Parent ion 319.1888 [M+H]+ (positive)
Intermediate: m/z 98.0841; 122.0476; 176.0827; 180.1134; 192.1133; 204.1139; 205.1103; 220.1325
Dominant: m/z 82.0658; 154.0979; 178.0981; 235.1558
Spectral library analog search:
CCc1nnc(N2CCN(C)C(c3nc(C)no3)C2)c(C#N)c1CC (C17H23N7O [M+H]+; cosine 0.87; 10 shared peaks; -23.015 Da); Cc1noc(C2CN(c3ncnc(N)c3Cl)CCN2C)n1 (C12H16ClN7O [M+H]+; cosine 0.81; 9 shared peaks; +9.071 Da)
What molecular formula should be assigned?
C15H22N6O2
Major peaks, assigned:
235.1558 C12H19N4O+, 204.1139 C11H14N3O+, 178.0981 C9H12N3O+, 154.0979 C7H12N3O+, 82.0658 C5H8N+
Name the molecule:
4-methoxy-2,5-dimethyl-6-[4-methyl-3-(3-methyl-1,2,4-oxadiazol-5-yl)piperazin-1-yl]pyrimidine
Deduced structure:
COc1nc(C)nc(N2CCN(C)C(c3nc(C)no3)C2)c1C
Instrument:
Bruker timsTOF Pro 2
Which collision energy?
40 eV
